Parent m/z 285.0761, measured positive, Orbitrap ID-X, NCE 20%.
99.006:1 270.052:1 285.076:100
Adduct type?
[M+H]+
Molecular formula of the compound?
C16H12O5
Name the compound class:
Isoflavonoids / Isoflav-2-enes
Identify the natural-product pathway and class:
Shikimates and Phenylpropanoids; Isoflavonoids
Putative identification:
Glycitein
Suggested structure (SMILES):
COc1cc2c(=O)c(-c3ccc(O)cc3)coc2cc1O
